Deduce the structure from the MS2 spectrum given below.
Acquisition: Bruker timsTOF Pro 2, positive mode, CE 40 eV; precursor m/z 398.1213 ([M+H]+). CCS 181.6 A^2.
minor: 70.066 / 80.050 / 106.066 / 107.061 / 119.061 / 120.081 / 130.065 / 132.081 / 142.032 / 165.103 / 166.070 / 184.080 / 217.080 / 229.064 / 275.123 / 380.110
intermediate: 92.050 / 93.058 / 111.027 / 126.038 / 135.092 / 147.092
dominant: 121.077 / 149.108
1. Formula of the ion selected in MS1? C17H24N3O4S2+
2. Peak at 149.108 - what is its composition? C9H13N2+
3. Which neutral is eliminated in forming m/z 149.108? C8H11NO4S2
4. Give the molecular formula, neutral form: C17H23N3O4S2
5. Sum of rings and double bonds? 8
6. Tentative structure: CC(=O)NC(C)c1ccc(S(=O)(=O)N(CCCO)Cc2ccccn2)s1
